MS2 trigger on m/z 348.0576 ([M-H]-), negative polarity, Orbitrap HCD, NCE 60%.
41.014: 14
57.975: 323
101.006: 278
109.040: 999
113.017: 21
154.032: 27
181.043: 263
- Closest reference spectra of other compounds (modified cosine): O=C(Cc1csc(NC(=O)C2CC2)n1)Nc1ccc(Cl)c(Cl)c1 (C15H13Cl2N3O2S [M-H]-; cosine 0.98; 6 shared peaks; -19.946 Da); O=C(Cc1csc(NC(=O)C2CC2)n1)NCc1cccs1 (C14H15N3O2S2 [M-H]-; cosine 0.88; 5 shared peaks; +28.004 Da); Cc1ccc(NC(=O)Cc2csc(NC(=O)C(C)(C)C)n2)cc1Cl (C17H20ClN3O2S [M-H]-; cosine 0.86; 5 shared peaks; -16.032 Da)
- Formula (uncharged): C16H16ClN3O2S
- Tentative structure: O=C(Cc1csc(NC(=O)C2CC2)n1)NCc1ccc(Cl)cc1
